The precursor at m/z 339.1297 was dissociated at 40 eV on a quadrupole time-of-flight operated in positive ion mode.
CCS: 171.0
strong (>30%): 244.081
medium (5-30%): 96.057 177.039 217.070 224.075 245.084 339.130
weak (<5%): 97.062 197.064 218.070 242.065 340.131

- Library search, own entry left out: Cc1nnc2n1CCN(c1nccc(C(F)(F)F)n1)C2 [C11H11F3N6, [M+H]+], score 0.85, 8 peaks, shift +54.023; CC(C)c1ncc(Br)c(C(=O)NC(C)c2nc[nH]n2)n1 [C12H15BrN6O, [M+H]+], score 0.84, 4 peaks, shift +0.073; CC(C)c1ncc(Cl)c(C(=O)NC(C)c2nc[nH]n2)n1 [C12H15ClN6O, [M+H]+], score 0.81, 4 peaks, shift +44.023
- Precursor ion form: [M+H]+
- Neutral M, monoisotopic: 338.1215
- Deduce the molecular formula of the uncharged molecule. C13H13F3N8
- What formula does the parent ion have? C13H14F3N8+
- What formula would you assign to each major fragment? 244.081 C9H9F3N5+; 224.075 C9H8F2N5+; 96.057 C4H6N3+
- Identify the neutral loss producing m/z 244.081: C4H5N3
- SMILES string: Cc1cc(N2CCn3c(C)nnc3C2)n2nc(C(F)(F)F)nc2n1
